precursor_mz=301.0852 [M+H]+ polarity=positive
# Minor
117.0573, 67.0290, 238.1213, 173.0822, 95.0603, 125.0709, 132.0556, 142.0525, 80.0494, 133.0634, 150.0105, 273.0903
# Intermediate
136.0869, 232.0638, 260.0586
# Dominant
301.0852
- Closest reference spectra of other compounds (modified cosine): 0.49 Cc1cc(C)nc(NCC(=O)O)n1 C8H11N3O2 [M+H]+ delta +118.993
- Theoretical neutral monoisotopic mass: 300.0778
- Assigned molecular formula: C15H13ClN4O
- Formula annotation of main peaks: 238.1213 C14H14N4+, 173.0822 C9H9N4+, 67.0290 C3H3N2+
- SMILES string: Cc1cc(C)n(-c2nccnc2Oc2ccc(Cl)cc2)n1
- Instrument: Orbitrap ID-X, MSn scans merged into one pseudo-MS2
- CE: stepped or merged NCE 20/40/45/60
